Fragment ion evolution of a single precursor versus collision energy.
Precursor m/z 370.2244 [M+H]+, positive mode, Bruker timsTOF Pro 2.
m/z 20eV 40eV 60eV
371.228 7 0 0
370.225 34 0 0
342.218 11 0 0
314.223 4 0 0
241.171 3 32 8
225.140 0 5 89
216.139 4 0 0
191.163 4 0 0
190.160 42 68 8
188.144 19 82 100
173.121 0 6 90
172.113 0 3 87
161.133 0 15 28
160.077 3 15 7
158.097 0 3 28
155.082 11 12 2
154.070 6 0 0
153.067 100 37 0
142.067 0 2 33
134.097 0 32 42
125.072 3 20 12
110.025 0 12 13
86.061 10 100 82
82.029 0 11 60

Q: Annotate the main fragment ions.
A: 190.160 C13H20N+; 188.144 C13H18N+; 173.121 C12H15N+; 172.113 C12H14N+; 161.133 C12H17+; 160.077 C10H10NO+; 158.097 C11H12N+; 142.067 C10H8N+
Q: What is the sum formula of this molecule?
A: C20H27N5O2
Q: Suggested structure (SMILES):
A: N(C)(C)C(=O)Cn1cc(C(=O)N2CCc3ccc(C(C)(C)C)cc3C2)nn1
